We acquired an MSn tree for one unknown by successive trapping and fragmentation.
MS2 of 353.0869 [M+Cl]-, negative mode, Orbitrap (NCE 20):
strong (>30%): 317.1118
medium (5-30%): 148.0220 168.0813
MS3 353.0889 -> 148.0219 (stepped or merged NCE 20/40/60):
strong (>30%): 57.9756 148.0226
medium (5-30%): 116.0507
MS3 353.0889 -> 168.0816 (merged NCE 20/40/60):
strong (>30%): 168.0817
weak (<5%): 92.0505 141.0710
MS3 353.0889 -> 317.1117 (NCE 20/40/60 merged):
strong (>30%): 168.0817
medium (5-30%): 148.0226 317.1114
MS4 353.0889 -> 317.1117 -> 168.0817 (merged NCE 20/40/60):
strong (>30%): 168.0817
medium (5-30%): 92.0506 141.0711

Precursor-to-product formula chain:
C20H18ClN2S- -(C12H12ClN)-> C8H6NS-
C20H18ClN2S- -(C8H8ClNS)-> C12H10N-
C20H18ClN2S- -(ClH)-> C20H17N2S- -(C8H7NS)-> C12H10N-
1. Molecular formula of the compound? C20H18N2S
2. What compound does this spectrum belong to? 1-benzyl-3-(biphenyl-4-yl)thiourea
3. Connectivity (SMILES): S=C(NCc1ccccc1)Nc1ccc(-c2ccccc2)cc1
